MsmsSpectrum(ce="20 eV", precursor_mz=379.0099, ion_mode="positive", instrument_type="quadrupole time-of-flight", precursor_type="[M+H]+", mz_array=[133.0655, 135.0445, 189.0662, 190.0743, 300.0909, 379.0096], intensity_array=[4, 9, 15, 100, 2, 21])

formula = C16H12BrFN2O3
groups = methoxy; benzene ring; aryl fluoride; aryl bromide
smiles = COc1ccc(-c2nnc(COc3ccc(Br)cc3F)o2)cc1
